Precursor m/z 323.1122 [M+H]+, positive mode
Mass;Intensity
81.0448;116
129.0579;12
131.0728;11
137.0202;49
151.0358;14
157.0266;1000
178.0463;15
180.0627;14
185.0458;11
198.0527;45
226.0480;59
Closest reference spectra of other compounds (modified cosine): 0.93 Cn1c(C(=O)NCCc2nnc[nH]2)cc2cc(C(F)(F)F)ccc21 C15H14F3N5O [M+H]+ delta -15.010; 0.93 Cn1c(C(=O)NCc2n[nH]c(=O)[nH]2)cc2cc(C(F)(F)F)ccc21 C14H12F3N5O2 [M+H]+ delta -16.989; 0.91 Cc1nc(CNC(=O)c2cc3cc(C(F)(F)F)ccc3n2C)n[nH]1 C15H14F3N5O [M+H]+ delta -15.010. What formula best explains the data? C15H13F3N4O. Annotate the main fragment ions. 226.0480 C11H7F3NO+, 198.0527 C10H7F3N+, 81.0448 C4H5N2+. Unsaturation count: 10. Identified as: N-[(1H-imidazol-2-yl)methyl]-1-methyl-5-(trifluoromethyl)-1H-indole-2-carboxamide. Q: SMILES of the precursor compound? Cn1c(C(=O)NCc2ncc[nH]2)cc2cc(C(F)(F)F)ccc21. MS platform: Bruker timsTOF Pro 2. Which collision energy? 60 eV. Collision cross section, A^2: 178.9.
